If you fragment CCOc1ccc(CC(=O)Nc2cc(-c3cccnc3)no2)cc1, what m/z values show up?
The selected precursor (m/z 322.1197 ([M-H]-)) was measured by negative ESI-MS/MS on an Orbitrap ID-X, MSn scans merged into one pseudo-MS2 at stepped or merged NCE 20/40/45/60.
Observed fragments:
Intense [30-100%]: 131.0376; 322.1188. Moderate [5-30%]: 106.0418; 160.0515; 160.0762; 218.0815. Faint [0-5%]: 41.9982; 65.9979; 72.9926; 159.0437.
